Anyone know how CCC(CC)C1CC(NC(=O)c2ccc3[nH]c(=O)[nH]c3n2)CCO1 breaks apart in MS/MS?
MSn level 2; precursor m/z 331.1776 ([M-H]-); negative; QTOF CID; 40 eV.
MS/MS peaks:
-----
107.026, 98
134.036, 1000 (C6H4N3O-)
177.042, 36 (C7H5N4O2-)
203.058, 61 (C9H7N4O2-)
331.179, 369 (C17H23N4O3-)
-----
CCS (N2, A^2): 190.8
